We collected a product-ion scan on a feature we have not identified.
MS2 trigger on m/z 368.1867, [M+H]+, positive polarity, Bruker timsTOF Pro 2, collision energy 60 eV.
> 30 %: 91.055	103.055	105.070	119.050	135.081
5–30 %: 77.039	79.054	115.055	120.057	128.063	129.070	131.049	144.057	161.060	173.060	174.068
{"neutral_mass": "367.1784", "precursor_ion": "C22H26NO4+", "fragments": "135.081 C9H11O+, 120.057 C8H8O+, 119.050 C8H7O+, 105.070 C8H9+, 103.055 C8H7+, 91.055 C7H7+, 79.054 C6H7+, 77.039 C6H5+", "diagnostic_ions": "91.055 = benzyl/tropylium; 77.039 = phenyl", "formula": "C22H25NO4", "rdbe": "11", "groups": "amide, methoxy, benzene ring", "smiles": "COCc1ccc(CNC(=O)C2CC23CCOc2ccc(OC)cc23)cc1"}
